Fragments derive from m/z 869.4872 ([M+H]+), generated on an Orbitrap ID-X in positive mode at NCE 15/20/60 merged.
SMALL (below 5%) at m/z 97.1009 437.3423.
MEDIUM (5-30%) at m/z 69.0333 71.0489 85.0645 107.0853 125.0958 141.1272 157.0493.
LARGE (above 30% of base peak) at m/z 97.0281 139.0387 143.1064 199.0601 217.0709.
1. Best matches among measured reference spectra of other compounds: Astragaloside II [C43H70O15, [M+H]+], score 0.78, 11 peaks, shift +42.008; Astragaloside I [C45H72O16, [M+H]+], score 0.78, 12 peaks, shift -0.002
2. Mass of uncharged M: 868.4820
3. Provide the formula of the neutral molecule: C45H72O16
4. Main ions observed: 143.1064 C8H15O2+; 139.0387 C7H7O3+; 97.0281 C5H5O2+
5. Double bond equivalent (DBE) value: 10
6. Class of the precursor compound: Lipids and lipid-like molecules > Steroids and steroid derivatives > Steroidal glycosides
7. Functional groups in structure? ester; alcohol; glycoside; steroid-type tetracycle
8. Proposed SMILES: CC(=O)OC1COC(OC2CCC34CC35CCC3(C)C(C6(C)CCC(C(C)(C)O)O6)C(O)CC3(C)C5CC(OC3OC(CO)C(O)C(O)C3O)C4C2(C)C)C(OC(C)=O)C1O
9. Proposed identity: Isoastragaloside I
10. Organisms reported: Astragalus mongholicus, Astragalus membranaceus, among others
